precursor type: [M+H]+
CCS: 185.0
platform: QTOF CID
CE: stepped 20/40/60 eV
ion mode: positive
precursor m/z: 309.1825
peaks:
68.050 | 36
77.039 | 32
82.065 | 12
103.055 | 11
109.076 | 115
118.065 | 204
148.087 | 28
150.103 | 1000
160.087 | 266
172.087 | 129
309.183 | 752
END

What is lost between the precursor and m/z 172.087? C7H11N3. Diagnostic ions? 77.039 = phenyl. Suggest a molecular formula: C17H20N6. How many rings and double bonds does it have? 11. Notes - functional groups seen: aniline nitrogen; benzene ring; pyrimidine. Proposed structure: Cc1nc(C)c(C)c(NCc2nnc(-c3ccccc3)n2C)n1.
